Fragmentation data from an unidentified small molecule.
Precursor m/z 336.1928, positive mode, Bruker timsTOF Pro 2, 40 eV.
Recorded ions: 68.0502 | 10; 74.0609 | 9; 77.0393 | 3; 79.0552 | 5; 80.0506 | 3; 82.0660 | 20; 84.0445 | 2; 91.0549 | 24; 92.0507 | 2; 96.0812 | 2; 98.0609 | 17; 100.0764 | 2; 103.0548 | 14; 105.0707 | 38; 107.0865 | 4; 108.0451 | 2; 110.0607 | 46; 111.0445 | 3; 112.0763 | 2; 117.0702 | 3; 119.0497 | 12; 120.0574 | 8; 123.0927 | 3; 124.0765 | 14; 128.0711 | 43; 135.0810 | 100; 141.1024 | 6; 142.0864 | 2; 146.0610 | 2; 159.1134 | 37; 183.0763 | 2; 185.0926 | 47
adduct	[M+H]+
neutral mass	335.1845
precursor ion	C17H26N3O4+
fragments	185.0926 C8H13N2O3+; 135.0810 C9H11O+; 128.0711 C6H10NO2+; 110.0607 C6H8NO+; 105.0707 C8H9+
diagnostic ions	91.0549 = benzyl/tropylium
formula	C17H25N3O4
rdbe	7
smiles	CNC(=O)CC1CN(C(=O)NCc2ccc(COC)cc2)CC1O
